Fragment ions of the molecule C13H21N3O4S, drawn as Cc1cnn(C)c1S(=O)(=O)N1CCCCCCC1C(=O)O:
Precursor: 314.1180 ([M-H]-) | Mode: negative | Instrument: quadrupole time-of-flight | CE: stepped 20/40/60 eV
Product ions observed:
68.051 3 C4H6N-
95.062 34 C5H7N2-
159.023 100 C5H7N2O2S-
174.034 2 C5H8N3O2S-
270.129 52 C12H20N3O2S-
286.124 5 C12H20N3O3S-
314.119 84 C13H20N3O4S-
